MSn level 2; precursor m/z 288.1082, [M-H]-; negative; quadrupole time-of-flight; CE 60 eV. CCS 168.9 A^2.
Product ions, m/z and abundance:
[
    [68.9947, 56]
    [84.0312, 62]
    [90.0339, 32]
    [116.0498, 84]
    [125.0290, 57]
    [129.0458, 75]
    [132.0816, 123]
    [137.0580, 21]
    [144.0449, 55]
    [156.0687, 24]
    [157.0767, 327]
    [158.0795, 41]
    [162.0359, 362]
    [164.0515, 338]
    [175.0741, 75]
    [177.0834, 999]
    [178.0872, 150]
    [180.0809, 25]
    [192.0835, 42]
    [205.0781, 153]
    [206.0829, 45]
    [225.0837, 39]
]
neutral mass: 289.1150
precursor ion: C11H13F3N5O-
formula: C11H14F3N5O
groups: amide; trifluoromethyl
smiles: O=C(Nc1nnn[nH]1)C1C2CCC(CC2)C1C(F)(F)F
